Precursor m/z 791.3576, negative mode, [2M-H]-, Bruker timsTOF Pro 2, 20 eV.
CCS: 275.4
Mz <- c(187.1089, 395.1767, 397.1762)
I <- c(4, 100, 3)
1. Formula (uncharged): C18H28N4O4S
2. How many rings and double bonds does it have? 7
3. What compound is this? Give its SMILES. CN(CC(=O)O)CC1CN(C(=O)Nc2ncc(C3CCCCC3)s2)CCO1
